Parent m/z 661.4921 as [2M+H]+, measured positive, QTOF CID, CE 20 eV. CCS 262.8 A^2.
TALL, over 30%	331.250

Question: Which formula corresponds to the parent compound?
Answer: C19H30N4O
Question: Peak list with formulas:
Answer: 331.250 C19H31N4O+
